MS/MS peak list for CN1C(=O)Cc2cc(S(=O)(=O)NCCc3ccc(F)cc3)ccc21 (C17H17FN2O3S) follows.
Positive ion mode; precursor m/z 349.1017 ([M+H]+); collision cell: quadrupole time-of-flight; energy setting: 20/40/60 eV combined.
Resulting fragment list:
HIGH (>30%): [146.0606 147.0683 349.1025]
MID (5-30%): [91.0555 117.0579 118.0655 162.0555 210.0228]
Ion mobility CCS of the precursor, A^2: 174.9
